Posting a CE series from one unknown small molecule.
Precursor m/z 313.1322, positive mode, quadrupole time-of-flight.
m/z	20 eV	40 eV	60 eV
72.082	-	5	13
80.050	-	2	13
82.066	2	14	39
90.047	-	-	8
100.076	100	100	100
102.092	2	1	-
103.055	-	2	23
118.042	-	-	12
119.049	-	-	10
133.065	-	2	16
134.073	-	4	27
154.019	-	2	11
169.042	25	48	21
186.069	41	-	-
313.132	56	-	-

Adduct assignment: [M+H]+
Neutral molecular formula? C15H21ClN2O3
Resolved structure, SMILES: O1CCNC(C(=O)NCCc2ccc(OC)cc2Cl)C1C
